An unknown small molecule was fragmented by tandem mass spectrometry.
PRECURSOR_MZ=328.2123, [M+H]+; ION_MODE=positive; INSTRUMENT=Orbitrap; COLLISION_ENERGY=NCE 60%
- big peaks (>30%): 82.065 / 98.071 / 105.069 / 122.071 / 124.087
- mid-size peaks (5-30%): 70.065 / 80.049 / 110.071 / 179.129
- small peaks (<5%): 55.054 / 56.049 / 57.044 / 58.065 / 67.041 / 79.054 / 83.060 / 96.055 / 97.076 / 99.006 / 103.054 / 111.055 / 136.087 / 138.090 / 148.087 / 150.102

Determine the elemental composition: C18H25N5O
Assigned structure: Cc1ccc(CNC(=O)CN2CCN(c3nccn3C)CC2)cc1
